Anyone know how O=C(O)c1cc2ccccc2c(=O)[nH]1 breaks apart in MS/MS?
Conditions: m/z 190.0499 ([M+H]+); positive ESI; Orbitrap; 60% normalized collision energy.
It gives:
89.038 999
144.044 106 C9H6NO+
162.055 74 C9H8NO2+
117.033 57
